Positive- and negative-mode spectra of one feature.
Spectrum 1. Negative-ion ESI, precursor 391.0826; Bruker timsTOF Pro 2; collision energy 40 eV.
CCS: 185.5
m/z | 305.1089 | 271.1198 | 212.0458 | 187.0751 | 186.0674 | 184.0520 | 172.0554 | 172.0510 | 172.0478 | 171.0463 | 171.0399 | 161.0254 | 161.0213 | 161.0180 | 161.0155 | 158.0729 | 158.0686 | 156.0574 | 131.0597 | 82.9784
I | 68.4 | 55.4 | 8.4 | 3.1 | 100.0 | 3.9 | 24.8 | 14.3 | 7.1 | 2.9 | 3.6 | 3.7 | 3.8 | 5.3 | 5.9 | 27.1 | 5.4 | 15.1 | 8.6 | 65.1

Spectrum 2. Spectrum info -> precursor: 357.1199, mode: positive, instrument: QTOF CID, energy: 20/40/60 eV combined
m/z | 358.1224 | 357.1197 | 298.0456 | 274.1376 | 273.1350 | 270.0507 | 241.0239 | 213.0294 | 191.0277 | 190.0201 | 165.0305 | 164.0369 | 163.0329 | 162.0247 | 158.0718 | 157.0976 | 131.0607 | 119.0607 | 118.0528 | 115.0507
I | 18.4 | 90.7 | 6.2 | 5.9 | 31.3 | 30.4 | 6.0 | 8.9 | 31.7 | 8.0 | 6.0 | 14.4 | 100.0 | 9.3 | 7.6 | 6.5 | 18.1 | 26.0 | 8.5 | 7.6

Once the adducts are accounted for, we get 356.1132 from 391.0826 as [M+Cl]-; 356.1126 from 357.1199 as [M+H]+.
formula: C15H18F2N4O2S
fragments: from the [M+H]+ precursor, 273.1350 C14H17N4O2+; 270.0507 C11H10F2N3OS+; 191.0277 C9H7N2OS+; 163.0329 C8H7N2S+; 119.0607 C7H7N2+
smiles: CC(C)NC(=O)CNC(=O)Cn1c(SC(F)F)nc2ccccc21
